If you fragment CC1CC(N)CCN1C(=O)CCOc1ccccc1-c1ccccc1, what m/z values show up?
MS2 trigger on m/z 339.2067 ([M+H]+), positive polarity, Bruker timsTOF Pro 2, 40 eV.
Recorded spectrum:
98.0971 = 1000 (C6H12N+); 155.0863 = 635 (C12H11+); 183.0813 = 502 (C13H11O+); 169.1343 = 388 (C9H17N2O+); 165.0711 = 328 (C13H9+);
153.0714 = 239 (C12H9+); 197.0608 = 214; 225.0918 = 177 (C15H13O2+); 151.1241 = 97 (C9H15N2+); 99.0557 = 84 (C4H7N2O+);
127.0868 = 79 (C6H11N2O+); 96.0813 = 70 (C6H10N+); 109.0761 = 66 (C6H9N2+); 152.1078 = 54 (C9H14NO+); 115.1236 = 53 (C6H15N2+);
84.0452 = 41 (C4H6NO+); 171.0820 = 37 (C12H11O+); 81.0708 = 37 (C6H9+); 84.0814 = 35 (C5H10N+); 126.0926 = 34 (C7H12NO+)
Collision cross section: 178.9
